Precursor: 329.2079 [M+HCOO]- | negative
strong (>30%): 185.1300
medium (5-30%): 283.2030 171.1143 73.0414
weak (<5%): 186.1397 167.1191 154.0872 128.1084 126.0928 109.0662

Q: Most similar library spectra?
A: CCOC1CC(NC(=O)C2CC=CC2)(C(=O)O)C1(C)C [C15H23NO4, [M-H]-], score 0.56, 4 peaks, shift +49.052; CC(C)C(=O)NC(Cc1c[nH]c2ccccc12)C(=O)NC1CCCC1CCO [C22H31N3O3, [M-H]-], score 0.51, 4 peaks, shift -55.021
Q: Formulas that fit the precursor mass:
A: C15H28N2O3 (-1.0 ppm), C8H25FN8O2 (+4.4 ppm), C11H24N8O (+8.4 ppm), C13H25FN6 (-9.8 ppm); 5 CHNOPSFCl formulas within 10 ppm
Q: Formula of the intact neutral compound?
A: C15H28N2O3
Q: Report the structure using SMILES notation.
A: CC(C)(C)CC(=O)NCC(=O)NC1CCCCC1CO
Q: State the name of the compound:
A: N-({[(1R,2R)-2-(hydroxymethyl)cyclohexyl]carbamoyl}methyl)-3,3-dimethylbutanamide
Q: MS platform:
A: Bruker timsTOF Pro 2
Q: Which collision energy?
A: 40 eV
Q: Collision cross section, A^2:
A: 181.7
